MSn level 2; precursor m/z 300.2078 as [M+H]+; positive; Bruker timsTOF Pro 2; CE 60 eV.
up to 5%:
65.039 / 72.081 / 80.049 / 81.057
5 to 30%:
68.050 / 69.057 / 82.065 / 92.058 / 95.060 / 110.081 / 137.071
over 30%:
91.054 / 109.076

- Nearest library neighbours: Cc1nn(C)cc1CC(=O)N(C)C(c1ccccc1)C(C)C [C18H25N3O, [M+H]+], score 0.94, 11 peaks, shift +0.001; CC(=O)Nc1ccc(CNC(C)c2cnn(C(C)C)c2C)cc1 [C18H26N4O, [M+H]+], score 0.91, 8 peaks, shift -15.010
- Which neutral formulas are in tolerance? C10H27ClFN7 (+1.6 ppm), C18H25N3O (+2.5 ppm), C13H25F4N3 (+6.9 ppm); 11 CHNOPSFCl formulas within 10 ppm
- Molecular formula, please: C18H25N3O
- What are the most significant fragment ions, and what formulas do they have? 137.071 C7H9N2O+; 109.076 C6H9N2+; 95.060 C5H7N2+; 91.054 C7H7+; 68.050 C4H6N+
- Deduced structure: CCC(Cc1ccccc1)N(C)C(=O)Cc1cn(C)nc1C
